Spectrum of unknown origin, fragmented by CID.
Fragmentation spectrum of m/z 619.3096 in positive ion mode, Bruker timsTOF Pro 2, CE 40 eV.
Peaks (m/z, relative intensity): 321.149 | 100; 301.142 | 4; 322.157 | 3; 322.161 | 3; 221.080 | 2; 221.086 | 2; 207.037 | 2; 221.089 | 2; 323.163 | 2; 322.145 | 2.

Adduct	[2M+Na]+
Formula	C14H20F2N4O
Rdbe	6
Groups	amide; piperidine
Smiles	C(C(=O)N1CCCC(c2nnc3n2CCC3)C1)C(C)(F)F
